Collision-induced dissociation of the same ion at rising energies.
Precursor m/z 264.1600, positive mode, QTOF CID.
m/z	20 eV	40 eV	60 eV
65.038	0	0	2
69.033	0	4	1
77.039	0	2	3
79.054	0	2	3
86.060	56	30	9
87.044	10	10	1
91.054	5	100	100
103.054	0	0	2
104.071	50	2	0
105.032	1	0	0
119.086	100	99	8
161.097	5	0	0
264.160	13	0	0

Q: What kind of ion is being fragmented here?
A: [M+H]+
Q: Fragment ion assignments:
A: 119.086 C9H11+; 104.071 C4H10NO2+; 86.060 C4H8NO+
Q: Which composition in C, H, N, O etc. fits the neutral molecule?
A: C15H21NO3
Q: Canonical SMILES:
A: CC(C)(CC(=O)NCCCC(=O)O)c1ccccc1
